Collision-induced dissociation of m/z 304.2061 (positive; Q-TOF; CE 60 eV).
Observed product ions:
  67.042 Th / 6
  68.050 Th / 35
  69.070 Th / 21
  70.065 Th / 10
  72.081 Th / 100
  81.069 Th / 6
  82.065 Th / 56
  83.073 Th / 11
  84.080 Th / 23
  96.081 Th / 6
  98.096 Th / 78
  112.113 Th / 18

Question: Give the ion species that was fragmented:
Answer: [M+H]+
Question: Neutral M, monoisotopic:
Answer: 303.1980
Question: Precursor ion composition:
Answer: C14H30N3O2S+
Question: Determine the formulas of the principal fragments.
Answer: 98.096 C6H12N+; 82.065 C5H8N+; 72.081 C4H10N+
Question: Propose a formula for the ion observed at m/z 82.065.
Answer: C5H8N+
Question: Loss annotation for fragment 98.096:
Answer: C8H18N2O2S
Question: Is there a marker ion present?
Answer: 84.080 = tetrahydropyridinium (piperidine type), 70.065 = pyrrolinium (proline/pyrrolidine immonium)
Question: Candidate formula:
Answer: C14H29N3O2S
Question: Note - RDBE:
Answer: 2
Question: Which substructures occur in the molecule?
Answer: tertiary amine; sulfonamide; piperidine; pyrrolidine
Question: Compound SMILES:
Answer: O=S(=O)(N1CCCC(C)C1)N1CCC(CN(C)CC)C1
